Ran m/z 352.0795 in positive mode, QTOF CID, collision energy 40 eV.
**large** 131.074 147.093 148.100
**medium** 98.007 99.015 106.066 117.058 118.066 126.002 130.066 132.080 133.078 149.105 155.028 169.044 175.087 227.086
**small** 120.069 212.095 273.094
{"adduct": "[M+H]+", "formula": "C15H17N3O3S2", "fragments": "148.100 C9H12N2+; 147.093 C9H11N2+; 131.074 C9H9N+; 130.066 C9H8N+; 126.002 C5H4NOS+; 118.066 C8H8N+; 99.015 C4H5NS+; 98.007 C4H4NS+", "smiles": "CS(=O)(=O)N1CCN(C(=O)Cc2cncs2)Cc2ccccc21"}
